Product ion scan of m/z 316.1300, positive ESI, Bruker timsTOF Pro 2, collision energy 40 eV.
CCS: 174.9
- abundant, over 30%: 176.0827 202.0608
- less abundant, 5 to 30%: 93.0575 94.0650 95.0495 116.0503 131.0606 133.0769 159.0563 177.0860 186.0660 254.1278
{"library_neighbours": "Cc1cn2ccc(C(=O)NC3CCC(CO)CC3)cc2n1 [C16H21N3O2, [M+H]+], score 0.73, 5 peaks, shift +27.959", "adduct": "[M+H]+", "neutral_mass": "315.1219", "formula": "C16H17N3O4", "fragments": "202.0608 C10H8N3O2+, 186.0660 C10H8N3O+, 176.0827 C9H10N3O+", "smiles": "CC1(C)CC1(C(=O)O)C(=O)Nc1cccc(-n2cc[nH]c2=O)c1"}
